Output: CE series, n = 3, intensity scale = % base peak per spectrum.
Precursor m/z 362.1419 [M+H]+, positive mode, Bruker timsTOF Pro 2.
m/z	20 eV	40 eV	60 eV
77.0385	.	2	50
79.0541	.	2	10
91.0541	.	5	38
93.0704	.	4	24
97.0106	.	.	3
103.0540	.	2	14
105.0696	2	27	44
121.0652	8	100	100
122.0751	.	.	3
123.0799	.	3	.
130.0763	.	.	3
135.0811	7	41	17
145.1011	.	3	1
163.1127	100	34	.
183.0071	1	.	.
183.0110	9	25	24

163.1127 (C11H15O+) is most intense at low collision energy but is overtaken by 121.0652 (C8H9O+) at high collision energy.
fragments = 183.0110 C8H7O3S+; 163.1127 C11H15O+; 135.0811 C9H11O+; 121.0652 C8H9O+; 105.0696 C8H9+; 103.0540 C8H7+; 93.0704 C7H9+; 91.0541 C7H7+
formula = C19H23NO4S
smiles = CCCOc1ccc(CNC(=O)c2ccccc2S(C)(=O)=O)c(C)c1
name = 2-methanesulfonyl-N-[(2-methyl-4-propoxyphenyl)methyl]benzamide
